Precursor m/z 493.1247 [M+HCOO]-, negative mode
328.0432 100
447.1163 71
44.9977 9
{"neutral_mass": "448.1257", "formula": "C25H21FN2O3S", "fragments": "447.1163 C25H20FN2O3S-", "smiles": "O=C(CS(=O)(=O)c1cn(Cc2ccc(F)cc2)c2ccccc12)N1CCc2ccccc21", "instrument": "Orbitrap ID-X", "collision_energy": "NCE 20%"}
